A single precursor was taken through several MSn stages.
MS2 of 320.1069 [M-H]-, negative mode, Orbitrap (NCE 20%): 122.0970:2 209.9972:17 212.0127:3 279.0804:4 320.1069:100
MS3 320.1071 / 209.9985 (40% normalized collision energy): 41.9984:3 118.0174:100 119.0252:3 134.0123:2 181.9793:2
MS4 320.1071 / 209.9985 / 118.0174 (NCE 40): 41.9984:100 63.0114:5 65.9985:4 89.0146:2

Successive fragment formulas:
C15H18N3O3S-, minus C8H14 gives C7H4N3O3S-, minus CH2NO2S gives C6H2N2O-
Suggest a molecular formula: C15H19N3O3S. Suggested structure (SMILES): O=S(=O)(NCCC1=CCCCC1)c1cnc2onc(C)c2c1.
